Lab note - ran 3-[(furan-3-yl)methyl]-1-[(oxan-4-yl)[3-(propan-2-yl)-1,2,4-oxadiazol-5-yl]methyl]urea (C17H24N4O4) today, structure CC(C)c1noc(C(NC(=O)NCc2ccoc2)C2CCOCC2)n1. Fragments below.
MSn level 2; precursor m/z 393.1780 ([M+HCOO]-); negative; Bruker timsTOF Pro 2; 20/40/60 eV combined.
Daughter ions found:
strong (>30%): 235.109 [C12H15N2O3-] 347.172 [C17H23N4O4-]
medium (5-30%): 122.025 [C6H4NO2-] 155.082 [C7H11N2O2-]
weak (<5%): 110.061 [C6H8NO-] 112.077 [C6H10NO-]
Ion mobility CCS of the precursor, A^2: 198.9
